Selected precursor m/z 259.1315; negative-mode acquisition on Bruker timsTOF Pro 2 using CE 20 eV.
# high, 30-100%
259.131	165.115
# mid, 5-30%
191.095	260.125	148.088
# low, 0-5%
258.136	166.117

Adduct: [M-H]-
Formula: C12H16N6O
Fragments: 191.095 C9H11N4O-, 165.115 C8H13N4-, 148.088 C8H10N3-
Name: 2-(5-methyl-1H-1,2,4-triazol-3-yl)-1-(1H-pyrazole-4-carbonyl)piperidine
Smiles: Cc1nc(C2CCCCN2C(=O)c2cn[nH]c2)n[nH]1
